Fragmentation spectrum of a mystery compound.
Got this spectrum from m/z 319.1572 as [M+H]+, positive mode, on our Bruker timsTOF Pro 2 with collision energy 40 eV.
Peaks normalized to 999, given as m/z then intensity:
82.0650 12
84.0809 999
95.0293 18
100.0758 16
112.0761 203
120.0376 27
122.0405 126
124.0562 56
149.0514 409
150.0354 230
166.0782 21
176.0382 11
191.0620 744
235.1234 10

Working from [M+H]+: M = 319.1572 - 1.0073 = 318.1499 Da.
Accurate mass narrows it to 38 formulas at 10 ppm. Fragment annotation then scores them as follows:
C17H23N2O2P +0.7 ppm, 91%
C16H19FN4O2 +2.3 ppm, 99%
C11H20ClFN8 +5.0 ppm, 77%
C9H16F2N10O +7.1 ppm, 100%
C11H22N6O3S +7.9 ppm, 98%
Fragment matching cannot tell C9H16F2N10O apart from C16H19FN4O2; the correct formula is C16H19FN4O2 (+2.3 ppm, RDBE 9).
Working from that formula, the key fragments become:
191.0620 C10H8FN2O+, loss of C6H12N2O
150.0354 C8H5FNO+, loss of C8H15N3O
149.0514 C8H6FN2+, loss of C8H14N2O2
124.0562 C7H7FN+, loss of C9H13N3O2
122.0405 C7H5FN+, loss of C9H15N3O2
112.0761 C6H10NO+, loss of C10H10FN3O
84.0809 C5H10N+, loss of C11H10FN3O2; tetrahydropyridinium (piperidine type)
Annotated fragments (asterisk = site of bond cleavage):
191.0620 *C(c1noc(C)n1)c1ccccc1F
150.0354 *C(=O)NC(*)c1ccccc1F
124.0562 *NC(*)c1ccccc1F
122.0405 *NC(*)c1ccccc1F
The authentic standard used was N-[(2-fluorophenyl)(5-methyl-1,2,4-oxadiazol-3-yl)methyl]piperidine-3-carboxamide, C16H19FN4O2, SMILES Cc1nc(C(NC(=O)C2CCCNC2)c2ccccc2F)no1.
